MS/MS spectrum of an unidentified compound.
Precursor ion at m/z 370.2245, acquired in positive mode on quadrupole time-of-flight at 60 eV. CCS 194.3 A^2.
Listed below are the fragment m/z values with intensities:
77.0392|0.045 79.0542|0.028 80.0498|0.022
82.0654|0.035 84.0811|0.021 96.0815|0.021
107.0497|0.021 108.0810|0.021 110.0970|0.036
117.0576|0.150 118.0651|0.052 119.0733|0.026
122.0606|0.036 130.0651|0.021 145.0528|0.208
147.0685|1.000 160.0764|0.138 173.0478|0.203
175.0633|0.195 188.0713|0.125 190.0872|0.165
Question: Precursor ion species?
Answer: [M+H]+
Question: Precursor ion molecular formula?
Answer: C20H28N5O2+
Question: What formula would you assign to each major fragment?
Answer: 175.0633 C8H7N4O+; 147.0685 C7H7N4+; 118.0651 C8H8N+; 117.0576 C8H7N+; 77.0392 C6H5+
Question: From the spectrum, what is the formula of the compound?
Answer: C20H27N5O2
Question: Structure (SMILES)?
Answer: CCN1CCC2CCC(C1)N2C(=O)c1nnn(-c2ccc(OC)cc2)c1C
